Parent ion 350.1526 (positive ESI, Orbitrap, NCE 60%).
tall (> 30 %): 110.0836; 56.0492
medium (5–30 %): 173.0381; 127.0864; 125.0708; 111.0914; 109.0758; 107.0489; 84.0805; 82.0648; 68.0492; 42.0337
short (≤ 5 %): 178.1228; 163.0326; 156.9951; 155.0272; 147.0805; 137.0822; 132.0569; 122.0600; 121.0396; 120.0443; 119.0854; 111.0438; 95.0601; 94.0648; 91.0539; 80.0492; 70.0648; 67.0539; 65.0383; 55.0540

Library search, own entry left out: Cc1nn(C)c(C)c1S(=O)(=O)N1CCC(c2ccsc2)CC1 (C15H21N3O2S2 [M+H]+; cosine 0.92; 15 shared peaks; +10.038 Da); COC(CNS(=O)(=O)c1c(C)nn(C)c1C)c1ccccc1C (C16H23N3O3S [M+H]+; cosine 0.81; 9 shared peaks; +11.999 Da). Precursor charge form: [M+H]+. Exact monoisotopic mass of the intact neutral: 349.1460. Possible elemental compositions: C12H24ClN7OS (+0.5 ppm), C18H16FN7 (+0.6 ppm), C17H23N3O3S (-2.0 ppm); 32 CHNOPSFCl formulas within 5 ppm. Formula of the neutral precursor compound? C17H23N3O3S. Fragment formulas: 173.0381 C6H9N2O2S+, 110.0836 C6H10N2+, 109.0758 C6H9N2+, 107.0489 C7H7O+, 84.0805 C5H10N+, 68.0492 C4H6N+, 56.0492 C3H6N+, 42.0337 C2H4N+. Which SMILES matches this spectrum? Cc1nn(C)c(C)c1S(=O)(=O)N1CCC(c2ccc(O)cc2)CC1.
